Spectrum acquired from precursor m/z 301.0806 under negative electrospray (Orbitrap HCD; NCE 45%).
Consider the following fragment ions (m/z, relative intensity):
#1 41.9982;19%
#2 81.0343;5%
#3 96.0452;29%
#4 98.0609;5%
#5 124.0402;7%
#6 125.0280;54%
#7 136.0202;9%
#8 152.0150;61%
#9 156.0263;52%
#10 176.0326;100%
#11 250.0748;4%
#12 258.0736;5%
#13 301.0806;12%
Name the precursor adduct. [M-H]-
Give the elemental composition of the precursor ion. C13H12F3N2O3-
Molecular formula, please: C13H13F3N2O3
Which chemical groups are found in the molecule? amide; lactam; benzene ring; aryl fluoride
Predicted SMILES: O=C1CCCC(C(=O)Nc2ccc(OC(F)F)c(F)c2)N1
